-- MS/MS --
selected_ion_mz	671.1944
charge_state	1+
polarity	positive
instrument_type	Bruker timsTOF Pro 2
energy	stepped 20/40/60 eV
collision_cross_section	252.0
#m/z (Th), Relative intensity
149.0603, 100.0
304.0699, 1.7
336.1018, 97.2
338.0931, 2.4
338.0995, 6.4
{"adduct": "[2M+H]+", "neutral_mass": "335.0940", "formula": "C15H17N3O4S", "precursor_ion": "C30H35N6O8S2+"}
